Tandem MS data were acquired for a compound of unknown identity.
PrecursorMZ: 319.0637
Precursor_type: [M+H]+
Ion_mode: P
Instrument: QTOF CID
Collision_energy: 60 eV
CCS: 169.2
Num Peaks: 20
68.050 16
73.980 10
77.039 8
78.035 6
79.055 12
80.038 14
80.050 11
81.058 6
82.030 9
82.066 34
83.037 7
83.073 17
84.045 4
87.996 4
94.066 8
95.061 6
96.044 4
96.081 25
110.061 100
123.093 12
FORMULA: C11H15ClN4O3S
SMILES: Cn1ncc(Cl)c1S(=O)(=O)N1CCCC2C(=O)NCC21
